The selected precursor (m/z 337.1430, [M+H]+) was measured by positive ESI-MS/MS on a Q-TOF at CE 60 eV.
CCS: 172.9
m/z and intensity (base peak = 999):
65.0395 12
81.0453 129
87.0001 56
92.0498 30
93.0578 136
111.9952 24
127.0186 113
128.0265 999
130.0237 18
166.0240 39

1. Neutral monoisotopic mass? 336.1353
2. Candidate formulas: C16H21ClN4O2 (+1.2 ppm), C15H25ClO6 (+5.2 ppm), C14H25O7P (+5.8 ppm), C11H21FN6O3S (-6.7 ppm); 63 CHNOPSFCl formulas within 10 ppm
3. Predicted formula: C16H21ClN4O2
4. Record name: (2R,3R)-N-[(4-chloro-1-methyl-1H-pyrrol-2-yl)methyl]-N-methyl-2-(1H-pyrazol-4-yl)oxane-3-carboxamide
5. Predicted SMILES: c1(C2OCCCC2C(=O)N(C)Cc2cc(Cl)cn2C)cn[nH]c1
